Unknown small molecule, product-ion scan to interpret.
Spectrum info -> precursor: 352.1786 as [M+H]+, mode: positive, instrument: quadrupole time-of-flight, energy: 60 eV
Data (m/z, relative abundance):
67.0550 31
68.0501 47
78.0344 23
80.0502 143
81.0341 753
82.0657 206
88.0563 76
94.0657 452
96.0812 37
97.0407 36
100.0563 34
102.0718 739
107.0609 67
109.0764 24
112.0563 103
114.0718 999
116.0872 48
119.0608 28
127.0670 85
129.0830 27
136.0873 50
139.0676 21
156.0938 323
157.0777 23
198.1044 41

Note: [M+H]+ assumed; M = 352.1786 - 1.0073 = 351.1713 Da.
Filtering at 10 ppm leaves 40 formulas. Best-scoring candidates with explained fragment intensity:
C16H22FN5O3 +1.9 ppm, 100%
C11H20F3N9O -8.5 ppm, 100%
C14H21F4N5O +8.8 ppm, 100%
In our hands C16H22FN5O3 and C11H20F3N9O covered the product ions equally; we went with C16H22FN5O3 (+1.9 ppm, RDBE 8).
Top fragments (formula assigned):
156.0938 C7H11FN3+, loss of C9H12N2O3
136.0873 C7H10N3+, loss of C9H13FN2O3
127.0670 C6H8FN2+, loss of C10H15N3O3
114.0718 C6H9FN+, loss of C10H14N4O3
112.0563 C6H7FN+, loss of C10H16N4O3
107.0609 C6H7N2+, loss of C10H16FN3O3
102.0718 C5H9FN+, loss of C11H14N4O3
88.0563 C4H7FN+, loss of C12H16N4O3
82.0657 C5H8N+, loss of C11H15FN4O3
Formula C16H22FN5O3 - structure Cc1nc(CN2CC(F)CC2CN(C)C(=O)NCc2ccco2)no1.
